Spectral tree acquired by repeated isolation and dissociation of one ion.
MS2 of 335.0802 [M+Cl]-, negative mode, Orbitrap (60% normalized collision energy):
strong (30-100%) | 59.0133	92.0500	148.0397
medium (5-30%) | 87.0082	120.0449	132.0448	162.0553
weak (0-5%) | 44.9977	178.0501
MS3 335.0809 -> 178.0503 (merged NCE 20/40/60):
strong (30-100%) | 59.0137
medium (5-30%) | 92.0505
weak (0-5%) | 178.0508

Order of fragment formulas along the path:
C16H16ClN2O4- -(C7H8ClNO)-> C9H8NO3-
{"formula": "C16H16N2O4", "class": "Benzenoids / Benzene and substituted derivatives", "smiles": "O=C(Nc1ccccc1)C(O)C(O)C(=O)Nc1ccccc1"}
